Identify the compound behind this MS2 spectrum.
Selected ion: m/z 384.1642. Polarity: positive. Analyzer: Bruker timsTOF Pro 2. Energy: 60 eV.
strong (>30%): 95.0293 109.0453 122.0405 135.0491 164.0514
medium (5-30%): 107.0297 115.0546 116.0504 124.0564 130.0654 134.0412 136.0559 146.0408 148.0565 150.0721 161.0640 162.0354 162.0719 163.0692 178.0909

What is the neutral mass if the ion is [M+H]+? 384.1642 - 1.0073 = 383.1569 Da.
Formula: C20H19F2N5O, +3.0 ppm, RDBE 13 (one of 85 candidates at 10 ppm).
Working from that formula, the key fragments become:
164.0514 C9H7FNO+, loss of C11H13FN4
162.0719 C10H9FN+, loss of C10H11FN4O
162.0354 C9H5FNO+, loss of C11H15FN4
136.0559 C8H7FN+, loss of C12H13FN4O
122.0405 C7H5FN+, loss of C13H15FN4O
109.0453 C7H6F+, loss of C13H14FN5O; fluorobenzyl
95.0293 C6H4F+, loss of C14H16FN5O
Fragment-to-structure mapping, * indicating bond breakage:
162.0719 *CN(CC(*)C)c1ccccc1F
Note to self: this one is CC1CN(c2ccccc2F)CCN1C(=O)c1cn(-c2ccc(F)cc2)nn1, C20H19F2N5O.
